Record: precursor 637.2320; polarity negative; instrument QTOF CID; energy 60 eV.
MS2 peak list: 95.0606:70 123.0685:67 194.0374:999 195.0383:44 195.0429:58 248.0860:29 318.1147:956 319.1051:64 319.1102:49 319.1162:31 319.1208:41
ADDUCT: [2M-H]-
FORMULA: C15H18ClN5O
PRECURSOR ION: C30H35Cl2N10O2-
FRAGMENTS: 194.0374 C10H9ClNO-, 123.0685 C5H7N4-
GROUPS: amide; benzene ring; aryl chloride
SMILES: CCCC(NC(=O)C1CC1c1cccc(Cl)c1)c1nnn[nH]1
NAME: 2-(3-chlorophenyl)-N-[1-(1H-1,2,3,4-tetrazol-5-yl)butyl]cyclopropane-1-carboxamide
